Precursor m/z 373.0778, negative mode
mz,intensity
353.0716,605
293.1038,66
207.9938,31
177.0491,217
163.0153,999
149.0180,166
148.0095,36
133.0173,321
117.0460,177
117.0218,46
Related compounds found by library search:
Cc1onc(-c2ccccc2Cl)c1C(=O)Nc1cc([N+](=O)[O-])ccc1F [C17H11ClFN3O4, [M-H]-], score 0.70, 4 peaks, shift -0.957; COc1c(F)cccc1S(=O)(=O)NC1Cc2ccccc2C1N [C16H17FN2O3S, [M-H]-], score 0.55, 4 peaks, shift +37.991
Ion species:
[M-H]-
Uncharged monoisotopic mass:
374.0849
Write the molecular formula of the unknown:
C17H15FN4O3S
Functional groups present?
amide; nitro; thioether; benzene ring; imidazole; aryl fluoride
Structure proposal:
n1(CC)c(SCC(=O)Nc2cc([N+](=O)[O-])ccc2F)nc2ccccc21
Instrument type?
Bruker timsTOF Pro 2
Energy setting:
20/40/60 eV combined
Collision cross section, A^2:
187.5
